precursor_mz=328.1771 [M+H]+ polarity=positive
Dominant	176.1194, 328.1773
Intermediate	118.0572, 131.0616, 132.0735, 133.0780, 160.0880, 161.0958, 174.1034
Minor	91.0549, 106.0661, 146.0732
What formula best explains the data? C17H21N5O2. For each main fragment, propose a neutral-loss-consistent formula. 176.1194 C10H14N3+; 133.0780 C8H9N2+; 131.0616 C8H7N2+. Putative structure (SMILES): CN(C)c1ccc(C2CCCN2C(=O)c2ncoc2C2CC2)nn1. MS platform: Bruker timsTOF Pro 2. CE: stepped 20/40/60 eV. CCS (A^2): 179.8.
